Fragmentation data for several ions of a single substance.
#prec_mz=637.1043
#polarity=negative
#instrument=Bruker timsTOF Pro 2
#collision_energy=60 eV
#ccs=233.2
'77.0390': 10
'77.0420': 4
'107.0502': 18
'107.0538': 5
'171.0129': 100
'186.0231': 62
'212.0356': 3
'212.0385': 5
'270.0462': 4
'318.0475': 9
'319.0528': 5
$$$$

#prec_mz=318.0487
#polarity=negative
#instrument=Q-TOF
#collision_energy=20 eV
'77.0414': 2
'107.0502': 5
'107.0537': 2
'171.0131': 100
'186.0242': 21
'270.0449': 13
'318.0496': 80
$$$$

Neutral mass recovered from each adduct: 319.0558 from 637.1043 as [2M-H]-; 319.0560 from 318.0487 as [M-H]-.
- Elemental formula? C12H17NO5S2
- Product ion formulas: from the [2M-H]- precursor, 318.0475 C12H16NO5S2-; 186.0231 C7H8NO3S-; 171.0129 C7H7O3S-; 107.0502 C7H7O-; 77.0390 C6H5-
- What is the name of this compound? 2-(2-methoxybenzenesulfonamido)-4-(methylsulfanyl)butanoic acid
- Give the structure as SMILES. COc1ccccc1S(=O)(=O)NC(CCSC)C(=O)O
